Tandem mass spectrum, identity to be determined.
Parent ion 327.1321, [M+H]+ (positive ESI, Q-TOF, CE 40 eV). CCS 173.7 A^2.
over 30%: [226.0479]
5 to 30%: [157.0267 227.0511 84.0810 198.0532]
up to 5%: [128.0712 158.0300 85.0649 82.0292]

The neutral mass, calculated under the [M+H]+ assumption, is 327.1321 - 1.0073 = 326.1248 Da.
Even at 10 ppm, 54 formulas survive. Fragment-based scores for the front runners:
C11H15FN8O3 -0.9 ppm, 92%
C11H23N2O7P +1.6 ppm, 92%
C16H17F3N2O2 +1.9 ppm, 92%
C14H14N8O2 +2.6 ppm, 92%
Fragment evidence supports C16H17F3N2O2 and C14H14N8O2 equally; accepted formula C16H17F3N2O2 at +1.9 ppm with RDBE 8.
Major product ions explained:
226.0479 C11H7F3NO+, loss of C5H11NO
198.0532 C10H7F3N+, loss of C6H11NO2
128.0712 C6H10NO2+, loss of C10H8F3N
84.0810 C5H10N+, loss of C11H8F3NO2; tetrahydropyridinium (piperidine type)
Fragment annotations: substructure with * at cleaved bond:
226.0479 *C(=O)c1cc2cc(C(F)(F)F)ccc2n1C
198.0532 *c1cc2cc(C(F)(F)F)ccc2n1C
128.0712 *C(=O)N1CCCC(O)C1
84.0810 *C1CCCN(*)C1
The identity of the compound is Cn1c(C(=O)N2CCCC(O)C2)cc2cc(C(F)(F)F)ccc21, formula C16H17F3N2O2.
